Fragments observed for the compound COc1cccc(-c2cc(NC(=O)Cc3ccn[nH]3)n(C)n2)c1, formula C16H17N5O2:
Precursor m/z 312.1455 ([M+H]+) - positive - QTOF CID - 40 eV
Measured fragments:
intense at m/z 81.045 / 189.090 / 204.114 / 230.093.
moderate at m/z 148.076 / 161.095 / 187.074 / 215.069.
